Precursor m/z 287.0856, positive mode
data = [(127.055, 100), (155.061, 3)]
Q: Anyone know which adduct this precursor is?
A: [M+H]+
Q: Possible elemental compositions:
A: C15H14N2O2S (+2.5 ppm), C20H11FO (-3.7 ppm), C8H14F3N4O2P (-8.1 ppm); 41 CHNOPSFCl formulas within 10 ppm
Q: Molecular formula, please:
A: C15H14N2O2S
Q: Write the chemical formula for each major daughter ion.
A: 127.055 C10H7+
Q: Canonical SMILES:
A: Cc1cc(C)n(S(=O)(=O)c2ccc3ccccc3c2)n1
Q: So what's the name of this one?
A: 3,5-dimethyl-1-(naphthalene-2-sulfonyl)-1H-pyrazole
Q: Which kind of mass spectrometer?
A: Bruker timsTOF Pro 2
Q: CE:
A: 40 eV
Q: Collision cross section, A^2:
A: 161.0
